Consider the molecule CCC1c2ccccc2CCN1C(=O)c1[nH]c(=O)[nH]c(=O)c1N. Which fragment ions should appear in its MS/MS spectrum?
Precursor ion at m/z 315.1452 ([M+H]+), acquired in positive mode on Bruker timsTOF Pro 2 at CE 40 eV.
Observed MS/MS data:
83.0240   4 = C3H3N2O+
91.0547   33 = C7H7+
103.0548   4 = C8H7+
105.0703   21 = C8H9+
109.0050   3 = C4HN2O2+
115.0548   10 = C9H7+
116.0610   5 = C9H8+
117.0705   78 = C9H9+
126.0304   51 = C4H4N3O2+
128.0636   5 = C10H8+
129.0701   3 = C10H9+
130.0783   25 = C10H10+
143.0868   11 = C11H11+
145.1016   100 = C11H13+
154.0251   33 = C5H4N3O3+
162.1283   9 = C11H16N+
